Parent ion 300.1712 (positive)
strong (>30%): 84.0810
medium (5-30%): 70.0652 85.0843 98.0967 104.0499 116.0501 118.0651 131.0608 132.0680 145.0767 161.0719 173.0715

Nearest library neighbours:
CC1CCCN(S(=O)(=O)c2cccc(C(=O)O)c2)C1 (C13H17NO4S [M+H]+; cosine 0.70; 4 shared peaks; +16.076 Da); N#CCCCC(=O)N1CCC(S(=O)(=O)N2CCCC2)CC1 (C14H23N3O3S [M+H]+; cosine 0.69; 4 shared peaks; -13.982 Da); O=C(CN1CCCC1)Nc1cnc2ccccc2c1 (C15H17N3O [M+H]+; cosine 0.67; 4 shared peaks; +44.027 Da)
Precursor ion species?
[M+H]+
So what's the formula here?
C17H21N3O2
Proposed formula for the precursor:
C17H22N3O2+
IHD?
9
What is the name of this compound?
1-(2-methylpiperidin-1-yl)-2-[4-(1H-pyrazol-1-yl)phenoxy]ethan-1-one
Elucidated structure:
CC1CCCCN1C(=O)COc1ccc(-n2cccn2)cc1
Instrument:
Bruker timsTOF Pro 2
Which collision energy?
60 eV
Collision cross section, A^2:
179.7
